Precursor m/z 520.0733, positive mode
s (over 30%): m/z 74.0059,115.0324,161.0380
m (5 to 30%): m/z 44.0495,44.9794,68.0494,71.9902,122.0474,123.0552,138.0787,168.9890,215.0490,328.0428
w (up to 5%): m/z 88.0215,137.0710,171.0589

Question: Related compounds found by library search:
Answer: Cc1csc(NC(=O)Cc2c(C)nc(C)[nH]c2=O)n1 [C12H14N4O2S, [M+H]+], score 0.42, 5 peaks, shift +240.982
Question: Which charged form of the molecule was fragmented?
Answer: [M+H]+
Question: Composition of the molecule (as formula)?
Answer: C16H21N7O7S3
Question: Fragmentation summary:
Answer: 161.0380 C5H9N2O2S+; 115.0324 C4H7N2S+; 74.0059 C2H4NS+
Question: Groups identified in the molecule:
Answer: carboxylic acid, amide, lactam, methoxy, primary amine, thioether
Question: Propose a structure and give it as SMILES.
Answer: COC1(NC(=O)CSCC(N)C(=O)O)C(=O)N2C(C(=O)O)=C(CSc3nnnn3C)CSC21
Question: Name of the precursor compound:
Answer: Cefminox
Question: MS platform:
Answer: Orbitrap ID-X, MSn scans merged into one pseudo-MS2
Question: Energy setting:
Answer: NCE 15/20/40/60 merged
